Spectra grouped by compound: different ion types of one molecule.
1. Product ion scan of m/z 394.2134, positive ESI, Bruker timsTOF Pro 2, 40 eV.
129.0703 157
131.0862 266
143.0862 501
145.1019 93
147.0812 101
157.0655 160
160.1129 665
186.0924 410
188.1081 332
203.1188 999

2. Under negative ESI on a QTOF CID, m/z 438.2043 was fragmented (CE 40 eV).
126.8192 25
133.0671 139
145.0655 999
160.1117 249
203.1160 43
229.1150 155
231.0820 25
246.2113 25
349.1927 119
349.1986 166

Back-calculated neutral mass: 393.2061 from 394.2134 as [M+H]+; 393.2061 from 438.2043 as [M+HCOO]-.
1. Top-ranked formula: C23H27N3O3
2. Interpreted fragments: from the [M+H]+ precursor, 203.1188 C12H15N2O+, 188.1081 C12H14NO+, 186.0924 C12H12NO+, 160.1129 C11H14N+, 143.0862 C11H11+
3. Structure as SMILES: c1cccc2c1OCCC2CNC(=O)N1CCC(C(N)=O)(c2ccccc2)CC1
